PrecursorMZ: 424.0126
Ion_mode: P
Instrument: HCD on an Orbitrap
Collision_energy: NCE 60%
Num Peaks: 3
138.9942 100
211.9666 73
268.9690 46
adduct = [M+H]+
formula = C17H12Cl3N5O2
rdbe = 13
smiles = NC(=O)c1nnn(Cc2cc(Cl)c(C(=O)c3ccc(Cl)cc3)c(Cl)c2)c1N
name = Carboxyamidotriazole
